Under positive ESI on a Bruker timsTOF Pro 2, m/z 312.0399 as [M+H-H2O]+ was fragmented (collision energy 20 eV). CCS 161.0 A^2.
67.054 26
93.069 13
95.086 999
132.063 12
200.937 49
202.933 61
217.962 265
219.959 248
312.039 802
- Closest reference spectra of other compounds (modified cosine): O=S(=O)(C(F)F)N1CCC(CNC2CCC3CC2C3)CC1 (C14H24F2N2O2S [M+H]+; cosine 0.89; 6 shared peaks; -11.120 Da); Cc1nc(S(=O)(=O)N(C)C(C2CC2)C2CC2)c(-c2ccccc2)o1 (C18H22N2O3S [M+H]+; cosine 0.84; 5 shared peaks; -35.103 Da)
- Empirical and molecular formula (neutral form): C14H17BrFNO2
- Ion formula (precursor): C14H16BrFNO+
- Substructures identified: amide, alcohol, benzene ring, aryl fluoride, aryl bromide
- Tentative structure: O=C(NC1CCC(C)(O)CC1)c1ccc(Br)c(F)c1
- What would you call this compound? 4-bromo-3-fluoro-N-(4-hydroxy-4-methylcyclohexyl)benzamide
